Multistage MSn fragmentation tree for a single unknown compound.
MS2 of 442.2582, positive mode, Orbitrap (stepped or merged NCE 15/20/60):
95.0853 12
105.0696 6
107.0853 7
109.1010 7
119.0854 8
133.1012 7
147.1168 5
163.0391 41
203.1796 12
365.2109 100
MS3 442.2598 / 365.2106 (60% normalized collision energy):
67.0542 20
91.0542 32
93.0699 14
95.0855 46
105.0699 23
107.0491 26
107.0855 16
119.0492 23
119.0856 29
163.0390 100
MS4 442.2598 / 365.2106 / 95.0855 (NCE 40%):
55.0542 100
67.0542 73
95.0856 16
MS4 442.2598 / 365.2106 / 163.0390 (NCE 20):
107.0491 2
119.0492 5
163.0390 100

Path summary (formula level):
C26H36NO5+, minus C2H7NO2 gives C24H29O3+, minus C17H18O3 gives C7H11+
C26H36NO5+, minus C2H7NO2 gives C24H29O3+, minus C15H22 gives C9H7O3+
Adduct: [M+NH4]+
Formula: C26H32O5
Class: Phenylpropanoids and polyketides / Coumarins and derivatives
Name: Coumarin, 7-((decahydro-6-hydroxy-5,5,8a-trimethyl-2-methylene-1-naphthyl)methoxy)-, acetate
Smiles: C=C1CCC2C(C)(C)C(OC(C)=O)CCC2(C)C1COc1ccc2ccc(=O)oc2c1
Reported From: Ferula assa-foetida, Ferula loscosii, Ferula communis, among others
